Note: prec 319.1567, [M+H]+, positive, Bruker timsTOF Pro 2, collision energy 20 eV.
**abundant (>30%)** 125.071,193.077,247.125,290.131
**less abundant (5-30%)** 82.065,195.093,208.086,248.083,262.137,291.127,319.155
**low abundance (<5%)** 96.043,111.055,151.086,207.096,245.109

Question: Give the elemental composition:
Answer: C16H19FN4O2
Question: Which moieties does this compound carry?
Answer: lactam; secondary amine; urea; benzene ring; piperidine; piperazine; pyrrolidine
Question: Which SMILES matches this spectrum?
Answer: O=C(NC1C2CNCC21)N1CCN(c2cccc(F)c2)C(=O)C1
